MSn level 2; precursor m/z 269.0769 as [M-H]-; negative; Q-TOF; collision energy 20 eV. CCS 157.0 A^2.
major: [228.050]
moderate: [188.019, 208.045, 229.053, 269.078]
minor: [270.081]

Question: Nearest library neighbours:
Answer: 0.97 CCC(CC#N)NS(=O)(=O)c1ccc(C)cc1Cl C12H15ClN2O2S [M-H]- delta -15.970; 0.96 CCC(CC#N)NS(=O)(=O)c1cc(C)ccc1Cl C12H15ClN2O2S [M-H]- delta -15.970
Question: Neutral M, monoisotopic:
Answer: 270.0838
Question: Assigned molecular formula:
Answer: C12H15FN2O2S
Question: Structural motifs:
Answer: nitrile; sulfonamide; benzene ring; aryl fluoride
Question: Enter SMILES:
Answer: c1ccc(F)c(S(=O)(=O)NC(CC)CC#N)c1C
